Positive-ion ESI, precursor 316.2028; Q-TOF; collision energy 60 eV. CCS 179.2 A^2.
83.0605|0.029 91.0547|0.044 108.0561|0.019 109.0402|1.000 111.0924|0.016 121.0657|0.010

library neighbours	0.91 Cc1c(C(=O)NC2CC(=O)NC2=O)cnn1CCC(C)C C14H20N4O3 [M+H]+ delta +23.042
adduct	[M+H]+
neutral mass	315.1947
formula	C18H25N3O2
fragments	109.0402 C5H5N2O+, 91.0547 C7H7+
groups	amide; methoxy; benzene ring; pyrazole
name	1-ethyl-N-[1-(2-methoxyphenyl)-2-methylpropan-2-yl]-3-methyl-1H-pyrazole-5-carboxamide
smiles	n1c(C)cc(C(=O)NC(C)(C)Cc2ccccc2OC)n1CC
